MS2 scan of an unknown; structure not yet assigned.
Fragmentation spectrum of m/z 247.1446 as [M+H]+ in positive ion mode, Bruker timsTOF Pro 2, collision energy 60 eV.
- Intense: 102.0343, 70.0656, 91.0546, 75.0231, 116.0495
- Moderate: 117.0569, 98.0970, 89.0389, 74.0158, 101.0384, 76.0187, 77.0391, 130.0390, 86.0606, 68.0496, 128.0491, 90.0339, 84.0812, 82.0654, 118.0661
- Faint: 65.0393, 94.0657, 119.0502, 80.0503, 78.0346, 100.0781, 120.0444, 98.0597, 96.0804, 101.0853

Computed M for [M+H]+: 247.1446 - 1.0073 = 246.1373
8 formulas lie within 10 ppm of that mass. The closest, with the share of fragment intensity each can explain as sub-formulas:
C7H18N8S -0.8 ppm, 37%
C14H18N2O2 +2.0 ppm, 98%
C11H19FN2O3 -2.6 ppm, 30%
C7H15FN8O +8.3 ppm, 61%
Consensus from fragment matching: C14H18N2O2 (+2.0 ppm error, RDBE 7).
Interpreting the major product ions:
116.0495 C8H6N+, loss of C6H13NO2
102.0343 C7H4N+, loss of C7H15NO2
91.0546 C7H7+, loss of C7H12N2O2
75.0231 C6H3+, loss of C8H16N2O2
70.0656 C4H8N+, loss of C10H11NO2
Cleaved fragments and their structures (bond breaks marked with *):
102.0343 *c1ccc(C#N)cc1
75.0231 *c1ccc(*)cc1
Output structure c1(C#N)ccc(OCCN2CCOC(C)C2)cc1, formula C14H18N2O2.
Stereochemistry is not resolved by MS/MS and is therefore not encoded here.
